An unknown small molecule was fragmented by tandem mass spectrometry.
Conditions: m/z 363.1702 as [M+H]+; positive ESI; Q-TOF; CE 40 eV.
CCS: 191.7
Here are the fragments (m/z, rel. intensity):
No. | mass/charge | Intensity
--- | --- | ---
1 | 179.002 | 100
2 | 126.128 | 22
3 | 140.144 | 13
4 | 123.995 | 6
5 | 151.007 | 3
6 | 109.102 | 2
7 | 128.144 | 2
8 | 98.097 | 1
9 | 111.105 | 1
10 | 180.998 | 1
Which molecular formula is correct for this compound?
C17H23ClN6O
Assigned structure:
CN1CCCC(C)(C)C1CNC(=O)c1ccc(-n2cnnn2)cc1Cl
